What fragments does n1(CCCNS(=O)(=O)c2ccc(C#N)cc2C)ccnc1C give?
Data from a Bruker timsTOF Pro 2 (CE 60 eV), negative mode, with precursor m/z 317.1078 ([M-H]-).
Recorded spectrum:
63.9638/4 = O2S- | 64.9712/8 = HO2S- | 81.0465/100 = C4H5N2- | 116.0515/10 = C8H6N- | 131.0373/10 | 131.0621/19 | 132.0446/9 | 134.0067/7 = C7H4NS-
Collision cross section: 175.2
